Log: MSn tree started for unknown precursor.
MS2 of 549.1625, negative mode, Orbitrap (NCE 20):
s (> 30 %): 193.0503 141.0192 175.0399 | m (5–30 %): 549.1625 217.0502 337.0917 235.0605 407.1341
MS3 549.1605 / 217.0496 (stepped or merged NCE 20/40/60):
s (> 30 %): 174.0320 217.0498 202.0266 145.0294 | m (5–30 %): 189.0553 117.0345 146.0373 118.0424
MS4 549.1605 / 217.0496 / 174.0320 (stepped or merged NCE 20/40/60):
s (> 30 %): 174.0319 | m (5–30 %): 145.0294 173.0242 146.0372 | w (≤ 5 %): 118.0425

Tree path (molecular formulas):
C26H29O13-, minus C14H20O9 gives C12H9O4-, minus C2H3O gives C10H6O3-
Ion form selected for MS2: [M-H]-
Empirical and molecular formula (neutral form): C26H30O13
Chemotaxonomic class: Hydroxycinnamic acids and derivatives
Propose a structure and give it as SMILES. C=CC1C(OC2OC(CO)C(O)C(OC(=O)C=Cc3ccc(O)c(OC)c3)C2O)OC=C2C(=O)OCCC21O
